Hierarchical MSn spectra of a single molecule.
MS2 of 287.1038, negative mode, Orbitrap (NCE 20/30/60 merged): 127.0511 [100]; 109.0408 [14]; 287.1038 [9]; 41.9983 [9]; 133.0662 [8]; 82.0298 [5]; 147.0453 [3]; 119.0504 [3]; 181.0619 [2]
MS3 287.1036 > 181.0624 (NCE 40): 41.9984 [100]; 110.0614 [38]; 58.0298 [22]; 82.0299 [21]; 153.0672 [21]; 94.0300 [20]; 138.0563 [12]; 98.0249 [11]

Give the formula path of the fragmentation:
C15H15N2O4- -(C7H6O)-> C8H9N2O3-
1. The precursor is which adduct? [M-H]-
2. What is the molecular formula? C15H16N2O4
3. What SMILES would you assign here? c1cccc2c1OCC(C(=O)NC1CCC(=O)NC1=O)C2
